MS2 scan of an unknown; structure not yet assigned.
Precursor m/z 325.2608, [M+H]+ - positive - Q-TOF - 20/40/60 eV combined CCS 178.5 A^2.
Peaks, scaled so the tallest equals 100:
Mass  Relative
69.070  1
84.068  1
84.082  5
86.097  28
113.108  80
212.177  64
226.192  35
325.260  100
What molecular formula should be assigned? C17H32N4O2. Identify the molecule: (2S)-2-amino-3,3-dimethyl-1-{4-[1-oxo-1-(pyrrolidin-1-yl)propan-2-yl]piperazin-1-yl}butan-1-one. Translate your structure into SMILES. CC(C(=O)N1CCCC1)N1CCN(C(=O)C(N)C(C)(C)C)CC1.
